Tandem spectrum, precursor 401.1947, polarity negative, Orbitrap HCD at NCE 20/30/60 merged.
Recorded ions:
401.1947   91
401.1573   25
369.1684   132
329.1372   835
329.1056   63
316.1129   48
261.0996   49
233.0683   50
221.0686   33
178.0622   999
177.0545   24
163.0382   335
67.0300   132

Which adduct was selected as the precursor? [M-H]-. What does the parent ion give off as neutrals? CH4O (methanol) to 369.1684. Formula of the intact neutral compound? C19H26N6O4. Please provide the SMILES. COCCCn1c(C(=O)NCCCn2ccnc2)cc2c(=O)n(C)c(=O)n(C)c21.
